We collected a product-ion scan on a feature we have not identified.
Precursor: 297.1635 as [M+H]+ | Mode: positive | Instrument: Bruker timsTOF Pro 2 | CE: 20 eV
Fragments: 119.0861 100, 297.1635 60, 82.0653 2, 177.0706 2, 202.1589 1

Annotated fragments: 119.0861 C9H11+. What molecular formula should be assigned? C15H24N2O2S. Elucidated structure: C1CN(Cc2cccc(C)c2C)CCC1NS(C)(=O)=O.
